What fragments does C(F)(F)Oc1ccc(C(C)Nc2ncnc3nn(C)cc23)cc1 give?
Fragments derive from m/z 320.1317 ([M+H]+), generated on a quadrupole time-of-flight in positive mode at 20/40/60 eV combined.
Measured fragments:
77.039 34 C6H5+
91.055 26
93.070 24 C7H9+
103.055 72
121.065 257 C8H9O+
123.066 49
133.052 249
150.078 999
171.063 262 C9H9F2O+
320.133 389 C15H16F2N5O+
